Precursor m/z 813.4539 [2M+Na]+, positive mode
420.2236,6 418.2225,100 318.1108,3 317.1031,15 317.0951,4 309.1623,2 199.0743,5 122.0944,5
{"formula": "C22H29N5O2", "fragments": "418.2225 C22H29N5NaO2+, 317.1031 C18H13N4O2+, 122.0944 C6H13NNa+", "rdbe": "11", "smiles": "CCCN(C(=O)c1ccccc1NCc1cc(-c2cnn(C)c2C)no1)C(C)C", "name": "2-({[3-(1,5-dimethyl-1H-pyrazol-4-yl)-1,2-oxazol-5-yl]methyl}amino)-N-(propan-2-yl)-N-propylbenzamide", "instrument": "Bruker timsTOF Pro 2", "collision_energy": "60 eV", "ccs": "277.7"}
